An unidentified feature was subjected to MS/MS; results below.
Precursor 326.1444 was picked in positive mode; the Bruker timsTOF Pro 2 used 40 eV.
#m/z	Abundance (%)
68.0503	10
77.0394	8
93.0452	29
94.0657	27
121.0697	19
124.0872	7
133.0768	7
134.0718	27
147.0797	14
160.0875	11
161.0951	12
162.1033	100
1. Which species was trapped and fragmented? [M+H]+
2. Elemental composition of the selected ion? C17H20N5S+
3. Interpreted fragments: 162.1033 C9H12N3+; 134.0718 C7H8N3+; 93.0452 C5H5N2+
4. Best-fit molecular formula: C17H19N5S
5. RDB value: 11
6. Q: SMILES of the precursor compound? Cc1ccc2[nH]c(SCc3nnc(C4CC4)n3C3CC3)nc2c1
